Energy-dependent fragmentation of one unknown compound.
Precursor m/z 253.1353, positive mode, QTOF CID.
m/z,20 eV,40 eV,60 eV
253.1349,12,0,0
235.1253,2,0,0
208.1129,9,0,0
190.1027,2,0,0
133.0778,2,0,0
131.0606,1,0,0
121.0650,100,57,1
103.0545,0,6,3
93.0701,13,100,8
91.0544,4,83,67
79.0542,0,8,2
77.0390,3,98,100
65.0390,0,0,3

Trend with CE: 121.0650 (C8H9O+) dominant early, 77.0390 (C6H5+) dominant late.
Question: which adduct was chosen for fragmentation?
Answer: [M+H]+
Question: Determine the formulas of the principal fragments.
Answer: 121.0650 C8H9O+; 93.0701 C7H9+; 91.0544 C7H7+; 77.0390 C6H5+
Question: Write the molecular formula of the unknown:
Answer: C13H17FN2O2
Question: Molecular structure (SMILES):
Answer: NC(=O)C1CC(F)CN1Cc1ccc(CO)cc1
